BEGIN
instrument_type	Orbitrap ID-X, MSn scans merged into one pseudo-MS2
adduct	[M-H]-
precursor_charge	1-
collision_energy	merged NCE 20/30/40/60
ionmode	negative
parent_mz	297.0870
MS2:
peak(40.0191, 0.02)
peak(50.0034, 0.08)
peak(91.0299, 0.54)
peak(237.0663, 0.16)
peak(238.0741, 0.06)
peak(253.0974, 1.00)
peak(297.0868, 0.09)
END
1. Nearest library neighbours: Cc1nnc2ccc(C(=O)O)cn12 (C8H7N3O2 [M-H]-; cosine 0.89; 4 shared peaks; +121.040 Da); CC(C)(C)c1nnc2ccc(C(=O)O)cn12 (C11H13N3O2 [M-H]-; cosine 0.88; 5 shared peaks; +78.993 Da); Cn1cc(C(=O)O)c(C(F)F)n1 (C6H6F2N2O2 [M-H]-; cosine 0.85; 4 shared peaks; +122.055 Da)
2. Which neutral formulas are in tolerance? C11H15ClN6O2 (-0.8 ppm), C10H23N2O2PS2 (+1.4 ppm), C9H19FN4O2S2 (+3.1 ppm), C16H14N2O4 (-3.6 ppm); 22 CHNOPSFCl formulas within 5 ppm
3. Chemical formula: C16H14N2O4
4. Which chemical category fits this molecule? Organoheterocyclic compounds > Benzopyrans > 1-benzopyrans
5. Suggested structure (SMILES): CC(C)c1ccc2oc3nc(N)c(C(=O)O)cc3c(=O)c2c1
6. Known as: amlexanox
